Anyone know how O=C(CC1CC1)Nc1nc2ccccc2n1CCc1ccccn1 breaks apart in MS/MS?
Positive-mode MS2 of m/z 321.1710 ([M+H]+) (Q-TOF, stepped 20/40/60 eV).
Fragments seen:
(78.0352, 78) [C5H4N+]
(106.0663, 1000) [C7H8N+]
(134.0723, 105) [C7H8N3+]
(160.0515, 176) [C8H6N3O+]
(216.1137, 304) [C12H14N3O+]
(321.1721, 55) [C19H21N4O+]
